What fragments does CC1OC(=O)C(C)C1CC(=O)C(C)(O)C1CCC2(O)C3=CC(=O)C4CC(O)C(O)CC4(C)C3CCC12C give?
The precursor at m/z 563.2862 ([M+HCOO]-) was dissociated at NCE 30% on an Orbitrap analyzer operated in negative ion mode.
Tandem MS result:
71.0133 6
85.0290 9
89.0239 6
101.0239 10
113.0240 6
161.0449 14
198.0885 8
269.0441 6
269.1011 27
301.1786 7
319.1889 27
347.1838 17
361.1991 8
390.2022 13
391.2099 8
401.1429 27
405.2253 18
431.1533 6
473.2885 20
517.2783 100
